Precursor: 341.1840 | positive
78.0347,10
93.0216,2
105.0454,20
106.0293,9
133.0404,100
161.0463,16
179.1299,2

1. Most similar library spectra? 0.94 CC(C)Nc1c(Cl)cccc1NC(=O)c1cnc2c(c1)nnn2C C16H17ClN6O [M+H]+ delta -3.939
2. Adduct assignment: [M+H]+
3. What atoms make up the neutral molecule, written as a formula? C16H20N8O
4. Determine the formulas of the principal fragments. 161.0463 C7H5N4O+, 105.0454 C6H5N2+, 78.0347 C5H4N+
5. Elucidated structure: CCc1nc(C2CCN(C(=O)c3cnc4c(c3)nnn4C)CC2)n[nH]1
6. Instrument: Bruker timsTOF Pro 2
7. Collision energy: 40 eV
8. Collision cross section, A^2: 184.9
